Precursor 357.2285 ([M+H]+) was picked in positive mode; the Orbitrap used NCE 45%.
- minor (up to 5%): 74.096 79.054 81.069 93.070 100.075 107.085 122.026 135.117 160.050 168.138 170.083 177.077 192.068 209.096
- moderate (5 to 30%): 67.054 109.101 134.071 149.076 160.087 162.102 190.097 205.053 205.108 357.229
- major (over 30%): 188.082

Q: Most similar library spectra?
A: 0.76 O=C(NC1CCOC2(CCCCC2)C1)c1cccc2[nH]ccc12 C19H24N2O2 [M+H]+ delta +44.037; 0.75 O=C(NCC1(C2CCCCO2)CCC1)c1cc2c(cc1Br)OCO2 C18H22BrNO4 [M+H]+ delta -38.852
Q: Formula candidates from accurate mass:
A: C20H28N4O2 (0.0 ppm), C15H29ClN8 (+2.4 ppm), C15H31F3N4S (-2.6 ppm); 18 CHNOPSFCl formulas within 5 ppm
Q: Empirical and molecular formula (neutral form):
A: C20H28N4O2
Q: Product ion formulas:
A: 205.108 C10H13N4O+, 188.082 C10H10N3O+, 162.102 C9H12N3+
Q: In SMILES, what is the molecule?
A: CCn1ncc2cc(C(=O)NC3CCC4(CCOCC4)CC3)c(C)nc21
